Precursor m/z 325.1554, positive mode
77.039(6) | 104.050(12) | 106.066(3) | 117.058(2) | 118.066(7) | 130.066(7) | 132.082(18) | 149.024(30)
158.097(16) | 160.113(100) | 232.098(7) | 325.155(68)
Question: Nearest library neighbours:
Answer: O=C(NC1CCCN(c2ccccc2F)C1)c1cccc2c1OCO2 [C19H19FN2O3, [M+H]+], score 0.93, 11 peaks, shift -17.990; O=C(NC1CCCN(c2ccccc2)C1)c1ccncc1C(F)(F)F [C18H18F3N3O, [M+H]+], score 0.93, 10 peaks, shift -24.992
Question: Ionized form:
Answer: [M+H]+
Question: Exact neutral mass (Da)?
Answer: 324.1474
Question: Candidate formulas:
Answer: C12H20N8OS (+0.1 ppm), C12H26ClN4O2P (-0.2 ppm), C14H23F3N2OS (-0.6 ppm), C19H20N2O3 (+2.3 ppm), C13H22F2N2O5 (-4.8 ppm); 42 CHNOPSFCl formulas within 10 ppm
Question: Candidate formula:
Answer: C19H20N2O3
Question: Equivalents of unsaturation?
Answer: 11
Question: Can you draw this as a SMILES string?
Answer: O=C(NC1CCCN(c2ccccc2)C1)c1cccc2c1OCO2
Question: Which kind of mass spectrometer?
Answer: Bruker timsTOF Pro 2
Question: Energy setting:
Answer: 20/40/60 eV combined
Question: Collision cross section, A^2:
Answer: 182.3
